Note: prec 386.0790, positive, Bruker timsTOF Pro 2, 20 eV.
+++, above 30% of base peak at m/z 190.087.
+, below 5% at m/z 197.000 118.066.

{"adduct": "[M+H]+", "neutral_mass": "385.0708", "formula": "C16H14F3N3O3S", "precursor_ion": "C16H15F3N3O3S+", "groups": "amide; carbamate; benzene ring; thiazole; trifluoromethyl", "smiles": "CC(NC(=O)c1csc(C(F)(F)F)n1)c1cccc(N2CCOC2=O)c1", "name": "N-{1-[3-(2-oxo-1,3-oxazolidin-3-yl)phenyl]ethyl}-2-(trifluoromethyl)-1,3-thiazole-4-carboxamide"}
